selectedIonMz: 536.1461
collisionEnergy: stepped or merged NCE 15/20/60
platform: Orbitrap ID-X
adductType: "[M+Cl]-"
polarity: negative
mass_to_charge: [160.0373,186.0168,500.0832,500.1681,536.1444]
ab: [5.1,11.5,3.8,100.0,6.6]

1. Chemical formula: C28H22F3N5O
2. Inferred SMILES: Cc1ccc(C(=O)Nc2cccc(C(F)(F)F)c2)cc1-c1ccc2c(-c3cnn(C4CC4)c3)n[nH]c2c1
3. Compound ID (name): FGFR1/DDR2 inhibitor 1
